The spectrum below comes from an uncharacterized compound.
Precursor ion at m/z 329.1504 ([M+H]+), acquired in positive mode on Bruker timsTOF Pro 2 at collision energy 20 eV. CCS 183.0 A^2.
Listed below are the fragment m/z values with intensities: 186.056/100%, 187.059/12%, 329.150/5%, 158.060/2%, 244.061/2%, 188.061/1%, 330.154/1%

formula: C18H20N2O4
smiles: Cc1nc(C(=O)OCC(=O)NC2CCCC2)c(-c2ccccc2)o1
